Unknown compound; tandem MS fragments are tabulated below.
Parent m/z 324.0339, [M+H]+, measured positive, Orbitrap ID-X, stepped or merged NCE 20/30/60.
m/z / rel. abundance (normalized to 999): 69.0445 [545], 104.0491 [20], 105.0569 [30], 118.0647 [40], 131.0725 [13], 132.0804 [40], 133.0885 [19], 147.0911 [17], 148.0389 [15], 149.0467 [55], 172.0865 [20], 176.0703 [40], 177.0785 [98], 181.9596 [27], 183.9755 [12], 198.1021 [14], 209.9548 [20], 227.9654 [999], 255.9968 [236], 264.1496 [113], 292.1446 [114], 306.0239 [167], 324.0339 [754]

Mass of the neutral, [M+H]+ basis: 324.0339 - 1.0073 = 323.0266 Da
Allowing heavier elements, C13H14BrN3O2 fits at -1.0 ppm (RDBE 8).
Main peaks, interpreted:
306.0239 C13H13BrN3O+, loss of water (H2O)
255.9968 C10H11BrNO2+, loss of C3H4N2
227.9654 C8H7BrNO2+, loss of C5H8N2
177.0785 C10H11NO2+, loss of C3H4BrN2
176.0703 C10H10NO2+, loss of C3H5BrN2
149.0467 C8H7NO2+, loss of C5H8BrN2
132.0804 C9H10N+, loss of C4H5BrN2O2
118.0647 C8H8N+, loss of C5H7BrN2O2
69.0445 C3H5N2+, loss of C10H10BrNO2
Compound: O=C(O)c1cc(Br)cc(NCCCn2ccnc2)c1; Formula: C13H14BrN3O2
